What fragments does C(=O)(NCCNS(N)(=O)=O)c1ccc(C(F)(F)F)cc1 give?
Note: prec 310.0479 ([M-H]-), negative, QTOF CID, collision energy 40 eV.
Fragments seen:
mz,intensity
231.074,13
213.064,6
211.048,13
145.027,100
94.993,4
85.040,2
80.965,15
79.958,23
77.966,75
